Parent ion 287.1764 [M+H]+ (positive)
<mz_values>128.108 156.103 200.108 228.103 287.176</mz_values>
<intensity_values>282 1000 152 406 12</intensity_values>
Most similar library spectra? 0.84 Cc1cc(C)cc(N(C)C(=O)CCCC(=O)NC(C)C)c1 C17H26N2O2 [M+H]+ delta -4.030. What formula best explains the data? C17H22N2O2. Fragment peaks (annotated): 228.103 C14H14NO2+, 156.103 C8H14NO2+, 128.108 C7H14NO+. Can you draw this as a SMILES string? C#Cc1cccc(N(C)C(=O)CCCC(=O)NCCC)c1. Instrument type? Bruker timsTOF Pro 2. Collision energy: 20 eV. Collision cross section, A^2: 175.2.
